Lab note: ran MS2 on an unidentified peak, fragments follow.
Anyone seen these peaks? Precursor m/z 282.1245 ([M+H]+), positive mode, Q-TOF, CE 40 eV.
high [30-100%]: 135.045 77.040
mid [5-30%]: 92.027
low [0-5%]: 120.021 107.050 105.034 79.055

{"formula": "C16H15N3O2", "name": "3-ethyl-2-[5-(2-methoxyphenyl)-1,2,4-oxadiazol-3-yl]pyridine", "smiles": "CCc1cccnc1-c1noc(-c2ccccc2OC)n1"}
